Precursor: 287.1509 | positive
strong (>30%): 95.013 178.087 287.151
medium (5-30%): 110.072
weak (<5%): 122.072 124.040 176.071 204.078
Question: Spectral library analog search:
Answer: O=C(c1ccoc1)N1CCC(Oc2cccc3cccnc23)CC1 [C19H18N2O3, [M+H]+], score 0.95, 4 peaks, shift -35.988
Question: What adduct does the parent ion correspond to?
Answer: [M+H]+
Question: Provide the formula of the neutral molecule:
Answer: C15H18N4O2
Question: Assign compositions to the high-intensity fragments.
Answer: 178.087 C10H12NO2+; 124.040 C6H6NO2+; 122.072 C6H8N3+; 110.072 C5H8N3+; 95.013 C5H3O2+
Question: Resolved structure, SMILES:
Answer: CN(c1cccnn1)C1CCN(C(=O)c2ccoc2)CC1
Question: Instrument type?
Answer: Bruker timsTOF Pro 2
Question: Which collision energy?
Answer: 20 eV
Question: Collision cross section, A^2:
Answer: 167.2
